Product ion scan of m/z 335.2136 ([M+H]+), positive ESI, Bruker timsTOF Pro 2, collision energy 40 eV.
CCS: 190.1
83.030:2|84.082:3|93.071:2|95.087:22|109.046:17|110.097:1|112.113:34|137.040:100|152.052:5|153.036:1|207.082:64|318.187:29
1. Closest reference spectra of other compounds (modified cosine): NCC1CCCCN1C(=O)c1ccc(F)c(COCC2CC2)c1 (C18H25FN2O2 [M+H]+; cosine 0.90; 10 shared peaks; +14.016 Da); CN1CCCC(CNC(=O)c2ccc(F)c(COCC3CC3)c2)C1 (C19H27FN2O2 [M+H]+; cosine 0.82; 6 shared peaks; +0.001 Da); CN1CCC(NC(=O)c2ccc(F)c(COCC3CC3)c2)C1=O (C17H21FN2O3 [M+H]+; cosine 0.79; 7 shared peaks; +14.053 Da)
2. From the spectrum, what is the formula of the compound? C19H27FN2O2
3. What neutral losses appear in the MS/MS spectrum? H3N (ammonia) to 318.187
4. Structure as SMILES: C1CCCC(C(C)N)N1C(=O)c1ccc(F)c(COCC2CC2)c1
